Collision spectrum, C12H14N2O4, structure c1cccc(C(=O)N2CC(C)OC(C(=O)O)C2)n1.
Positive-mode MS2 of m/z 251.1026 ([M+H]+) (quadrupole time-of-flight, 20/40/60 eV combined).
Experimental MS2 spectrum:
- above 30% of base peak: 78.034 [C5H4N+]	251.103 [C12H15N2O4+]
- 5-30%: 100.076 [C5H10NO+]	106.029 [C6H4NO+]	124.040 [C6H6NO2+]	193.061 [C9H9N2O3+]	205.098 [C11H13N2O2+]
- below 5%: 82.066 [C5H8N+]	136.076	147.057 [C8H7N2O+]	165.066 [C8H9N2O2+]	233.093 [C12H13N2O3+]
